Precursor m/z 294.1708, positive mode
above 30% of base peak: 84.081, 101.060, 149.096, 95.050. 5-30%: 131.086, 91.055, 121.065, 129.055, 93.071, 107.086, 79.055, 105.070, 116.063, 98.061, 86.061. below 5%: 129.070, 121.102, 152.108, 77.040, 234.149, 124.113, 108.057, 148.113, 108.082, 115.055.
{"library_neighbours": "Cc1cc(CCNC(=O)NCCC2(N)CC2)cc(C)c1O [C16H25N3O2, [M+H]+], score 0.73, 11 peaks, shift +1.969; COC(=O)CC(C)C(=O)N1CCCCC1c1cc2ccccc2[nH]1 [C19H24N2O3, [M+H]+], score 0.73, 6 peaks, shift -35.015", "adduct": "[M+H]+", "formula": "C16H23NO4", "fragments": "149.096 C10H13O+, 131.086 C10H11+, 101.060 C5H9O2+, 95.050 C6H7O+, 84.081 C5H10N+", "rdbe": "6", "groups": "ester; amide; methoxy; piperidine; furan", "smiles": "COC(=O)CCCC(=O)N1CCCCC1c1ccc(C)o1", "instrument": "Bruker timsTOF Pro 2", "collision_energy": "40 eV", "ccs": "167.9"}
